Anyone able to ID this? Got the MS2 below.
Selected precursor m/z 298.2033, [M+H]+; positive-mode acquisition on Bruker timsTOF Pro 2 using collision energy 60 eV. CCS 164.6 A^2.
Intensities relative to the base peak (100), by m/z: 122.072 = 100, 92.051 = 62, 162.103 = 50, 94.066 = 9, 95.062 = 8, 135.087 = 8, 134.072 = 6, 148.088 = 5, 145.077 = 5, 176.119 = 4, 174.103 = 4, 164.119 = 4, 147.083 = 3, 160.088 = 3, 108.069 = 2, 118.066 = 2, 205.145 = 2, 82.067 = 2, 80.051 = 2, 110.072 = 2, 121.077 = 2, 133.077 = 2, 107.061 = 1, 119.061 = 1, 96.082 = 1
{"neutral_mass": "297.1953", "precursor_ion": "C17H24N5+", "fragments": "162.103 C9H12N3+; 122.072 C6H8N3+; 92.051 C6H6N+", "formula": "C17H23N5", "rdbe": "9", "groups": "tertiary amine, aniline nitrogen, pyridine, pyrrolidine, pyrimidine", "smiles": "Cc1cc(N2CCC(CN(C)Cc3cccnc3)C2)ncn1"}
